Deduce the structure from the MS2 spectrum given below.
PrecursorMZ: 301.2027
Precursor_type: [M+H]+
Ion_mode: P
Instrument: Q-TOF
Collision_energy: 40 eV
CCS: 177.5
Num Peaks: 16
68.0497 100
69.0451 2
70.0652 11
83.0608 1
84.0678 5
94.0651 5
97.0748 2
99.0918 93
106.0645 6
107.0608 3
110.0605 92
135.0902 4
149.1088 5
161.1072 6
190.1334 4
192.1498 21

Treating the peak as [M+H]+ leaves a neutral of 301.2027 - 1.0073 = 300.1954 Da.
10 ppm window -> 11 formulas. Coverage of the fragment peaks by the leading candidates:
C17H24N4O +1.4 ppm, 100%
C14H25FN4O2 -2.4 ppm, 97%
C15H29N2O2P -4.1 ppm, 98%
Rather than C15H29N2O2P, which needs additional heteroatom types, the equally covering C17H24N4O is selected (+1.4 ppm, RDBE 8).
Explaining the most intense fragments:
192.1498 C11H18N3+, loss of C6H7NO
161.1072 C10H13N2+, loss of C7H12N2O
149.1088 C9H13N2+, loss of C8H12N2O
110.0605 C6H8NO+, loss of C11H17N3
106.0645 C7H8N+, loss of C10H17N3O
99.0918 C5H11N2+, loss of C12H14N2O
84.0678 C4H8N2+, loss of C13H17N2O
70.0652 C4H8N+, loss of C13H17N3O
68.0497 C4H6N+, loss of C13H19N3O
Bond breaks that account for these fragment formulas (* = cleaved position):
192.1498 *N1CCN(CCc2ccncc2)CC1
110.0605 *Cc1c(C)noc1C
106.0645 *CCc1ccncc1
84.0678 *N1CCN(*)CC1
Pretty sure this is 1-[(3,5-dimethyl-1,2-oxazol-4-yl)methyl]-4-[2-(pyridin-4-yl)ethyl]piperazine, C17H24N4O, SMILES Cc1onc(C)c1CN1CCN(CCc2ccncc2)CC1.
